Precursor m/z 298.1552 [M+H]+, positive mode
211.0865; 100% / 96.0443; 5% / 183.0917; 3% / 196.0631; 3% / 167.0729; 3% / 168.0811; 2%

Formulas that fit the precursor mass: C17H19N3O2 (+0.7 ppm), C11H25Cl2N5 (-2.6 ppm), C14H20FN3O3 (-3.2 ppm); 11 CHNOPSFCl formulas within 5 ppm. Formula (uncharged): C17H19N3O2. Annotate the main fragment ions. 211.0865 C13H11N2O+; 183.0917 C12H11N2+; 96.0443 C5H6NO+. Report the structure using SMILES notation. Cc1ccc(-c2cccnc2)cc1NC(=O)N1CCOCC1. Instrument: Orbitrap ID-X. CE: NCE 60.
